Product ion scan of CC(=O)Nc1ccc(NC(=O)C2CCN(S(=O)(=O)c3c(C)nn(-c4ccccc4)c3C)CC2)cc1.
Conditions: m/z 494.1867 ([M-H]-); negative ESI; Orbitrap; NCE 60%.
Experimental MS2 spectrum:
High (over 30%): 250.064
Mid (5 to 30%): 78.973 [HNO2S-]; 149.071; 171.092
Low (up to 5%): 77.965; 106.053; 235.053
